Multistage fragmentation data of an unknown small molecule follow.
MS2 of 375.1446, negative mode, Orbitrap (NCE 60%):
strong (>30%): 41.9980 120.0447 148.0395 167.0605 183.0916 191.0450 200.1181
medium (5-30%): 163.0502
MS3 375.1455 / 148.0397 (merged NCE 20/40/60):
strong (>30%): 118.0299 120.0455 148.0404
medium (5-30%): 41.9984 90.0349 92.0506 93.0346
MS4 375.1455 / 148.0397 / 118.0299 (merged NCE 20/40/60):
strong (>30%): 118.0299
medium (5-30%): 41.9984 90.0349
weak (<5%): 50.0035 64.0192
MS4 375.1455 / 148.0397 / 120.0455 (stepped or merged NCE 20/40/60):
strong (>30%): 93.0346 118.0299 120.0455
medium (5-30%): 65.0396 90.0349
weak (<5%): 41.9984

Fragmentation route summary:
C21H19N4O3-, minus C13H13N3O gives C8H6NO2-, minus CH2O gives C7H4NO-
C21H19N4O3-, minus C13H13N3O gives C8H6NO2-, minus CO gives C7H6NO-
{"adduct": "[M-H]-", "formula": "C21H20N4O3", "smiles": "O=C1COc2ccc(C(=O)N3CCCCC3c3nc4ccccc4[nH]3)cc2N1"}
